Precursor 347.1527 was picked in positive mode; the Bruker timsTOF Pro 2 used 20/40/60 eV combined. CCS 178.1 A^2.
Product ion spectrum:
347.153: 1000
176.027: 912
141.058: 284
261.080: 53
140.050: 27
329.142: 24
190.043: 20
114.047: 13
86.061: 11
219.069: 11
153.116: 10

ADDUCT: [M+H]+
NEUTRAL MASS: 346.1448
PRECURSOR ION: C19H24ClN2O2+
FRAGMENTS: 261.080 C14H14ClN2O+, 176.027 C10H7ClN+, 141.058 C10H7N+
FORMULA: C19H23ClN2O2
RDBE: 9
GROUPS: alcohol, tertiary amine, benzene ring, pyridine, morpholine, aryl chloride
NAME: 2-{4-[(6-chloroquinolin-8-yl)methyl]morpholin-3-yl}cyclopentan-1-ol
SMILES: OC1CCCC1C1COCCN1Cc1cc(Cl)cc2cccnc12
